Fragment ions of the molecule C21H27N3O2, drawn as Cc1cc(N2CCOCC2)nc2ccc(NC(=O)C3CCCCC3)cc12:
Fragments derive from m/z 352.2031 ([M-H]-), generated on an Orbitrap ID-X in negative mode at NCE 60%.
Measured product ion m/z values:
|m/z|height|
|:---|:---|
|294.160|71|
|242.130|75|
|224.082|100|
